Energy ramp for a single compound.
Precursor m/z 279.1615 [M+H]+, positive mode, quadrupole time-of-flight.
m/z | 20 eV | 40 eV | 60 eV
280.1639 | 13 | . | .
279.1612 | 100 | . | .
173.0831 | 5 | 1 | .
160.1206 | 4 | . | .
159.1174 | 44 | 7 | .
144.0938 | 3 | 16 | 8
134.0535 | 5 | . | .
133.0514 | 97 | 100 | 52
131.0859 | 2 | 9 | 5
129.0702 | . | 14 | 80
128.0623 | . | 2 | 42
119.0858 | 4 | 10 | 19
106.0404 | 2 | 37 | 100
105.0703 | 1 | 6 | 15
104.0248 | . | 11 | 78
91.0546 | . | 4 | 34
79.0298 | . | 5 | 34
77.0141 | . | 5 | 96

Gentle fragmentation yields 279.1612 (C17H19N4+) as the main ion, while stronger fragmentation makes 106.0404 (C5H4N3+) the main ion.
{"fragments": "159.1174 C12H15+; 144.0938 C11H12+; 133.0514 C6H5N4+; 129.0702 C10H9+; 128.0623 C10H8+; 119.0858 C9H11+; 106.0404 C5H4N3+; 105.0703 C8H9+", "formula": "C17H18N4", "smiles": "Cc1cc(C)cc(C2CCN(c3cnc(C#N)cn3)C2)c1"}
